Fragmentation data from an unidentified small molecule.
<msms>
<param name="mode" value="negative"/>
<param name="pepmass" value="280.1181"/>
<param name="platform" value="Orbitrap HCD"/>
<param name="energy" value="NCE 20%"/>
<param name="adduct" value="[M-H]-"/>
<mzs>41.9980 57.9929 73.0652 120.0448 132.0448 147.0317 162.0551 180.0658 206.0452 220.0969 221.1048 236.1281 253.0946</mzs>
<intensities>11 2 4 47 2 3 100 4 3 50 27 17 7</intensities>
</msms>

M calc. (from [M-H]-): 280.1181 + 1.0073 = 281.1254 Da
For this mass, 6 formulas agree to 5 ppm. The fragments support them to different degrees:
C8H20N5O4P +0.3 ppm, 72%
C12H21F2NO2S -2.6 ppm, 45%
C14H19NO5 -3.4 ppm, 100%
Record: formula C14H19NO5; mass accuracy -3.4 ppm; RDBE 6; chosen by fragment support.
Subformula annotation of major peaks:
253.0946 C12H15NO5-, loss of C2H3
236.1281 C13H18NO3-, loss of carbon dioxide (CO2)
221.1048 C12H15NO3-, loss of C2H3O2
220.0969 C12H14NO3-, loss of C2H4O2
162.0551 C9H8NO2-, loss of C5H10O3
120.0448 C7H6NO-, loss of C7H12O4
41.9980 CNO-, loss of C13H18O4; cyanate
Annotation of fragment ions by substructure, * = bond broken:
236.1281 *C(NC(=O)OC(C)(C)C)c1ccccc1OC
Everything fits COc1ccccc1C(NC(=O)OC(C)(C)C)C(=O)O, a C14H19NO5 molecule.
Compound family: Carboxylic acids and derivatives
